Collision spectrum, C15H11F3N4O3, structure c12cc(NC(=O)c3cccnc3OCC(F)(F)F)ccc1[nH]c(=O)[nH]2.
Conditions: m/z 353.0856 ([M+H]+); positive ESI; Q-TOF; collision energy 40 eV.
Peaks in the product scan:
96.025 ... 0.05, 122.024 ... 0.08 <C6H4NO2+>, 149.059 ... 0.24, 176.039 ... 0.26, 184.021 ... 0.06 <C8H4F2NO2+>, 204.027 ... 1.00 <C8H5F3NO2+>, 253.071 ... 0.05 <C13H9N4O2+>, 353.086 ... 0.09 <C15H12F3N4O3+>
